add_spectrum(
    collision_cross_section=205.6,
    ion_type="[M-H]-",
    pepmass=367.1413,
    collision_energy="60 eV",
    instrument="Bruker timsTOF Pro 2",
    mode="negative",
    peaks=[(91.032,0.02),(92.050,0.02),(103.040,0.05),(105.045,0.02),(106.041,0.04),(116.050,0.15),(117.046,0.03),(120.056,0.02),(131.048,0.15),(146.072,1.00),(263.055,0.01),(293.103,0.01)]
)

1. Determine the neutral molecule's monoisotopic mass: 368.1485
2. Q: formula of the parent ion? C19H19N4O4-
3. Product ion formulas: 146.072 C8H8N3-; 116.050 C8H6N-
4. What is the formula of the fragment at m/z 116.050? C8H6N-
5. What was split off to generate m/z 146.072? C11H11NO4
6. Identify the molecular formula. C19H20N4O4
7. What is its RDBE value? 12
8. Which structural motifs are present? carboxylic acid; amide; methoxy; benzene ring; pyrazole; pyrimidine
9. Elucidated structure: COc1cccc(C(CC(=O)O)NC(=O)c2cnc3cc(C)nn3c2C)c1
10. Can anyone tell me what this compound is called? 3-({2,7-dimethylpyrazolo[1,5-a]pyrimidin-6-yl}formamido)-3-(3-methoxyphenyl)propanoic acid
